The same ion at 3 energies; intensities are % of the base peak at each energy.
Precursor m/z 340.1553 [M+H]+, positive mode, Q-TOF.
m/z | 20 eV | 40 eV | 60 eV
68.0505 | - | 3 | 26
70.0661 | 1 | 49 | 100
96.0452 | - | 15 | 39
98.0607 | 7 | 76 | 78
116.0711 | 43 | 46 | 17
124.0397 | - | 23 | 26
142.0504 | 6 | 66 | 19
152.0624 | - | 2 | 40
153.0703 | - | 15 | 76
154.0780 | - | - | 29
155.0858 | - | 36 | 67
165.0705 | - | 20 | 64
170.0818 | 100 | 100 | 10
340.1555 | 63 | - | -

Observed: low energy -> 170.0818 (C8H12NO3+) base peak; high energy -> 70.0661 (C4H8N+) base peak.
fragments: 170.0818 C8H12NO3+; 165.0705 C13H9+; 155.0858 C12H11+; 154.0780 C12H10+; 153.0703 C12H9+; 152.0624 C12H8+; 142.0504 C6H8NO3+; 124.0397 C6H6NO2+
formula: C20H21NO4
smiles: O=C(O)C1CCN(C(=O)CCOc2ccccc2-c2ccccc2)C1
